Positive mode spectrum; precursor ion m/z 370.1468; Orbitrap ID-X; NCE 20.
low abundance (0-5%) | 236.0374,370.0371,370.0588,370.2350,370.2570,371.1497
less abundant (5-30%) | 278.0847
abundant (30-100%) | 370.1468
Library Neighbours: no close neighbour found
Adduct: [M+H]+
Formula: C21H23NO3S
Fragments: 278.0847 C14H16NO3S+
Class: Phenylpropanoids and polyketides / Stilbenes
Name: Imrecoxib
Smiles: O=C1C(c2ccc(C)cc2)=C(c2ccc(S(C)(=O)=O)cc2)CN1CCC
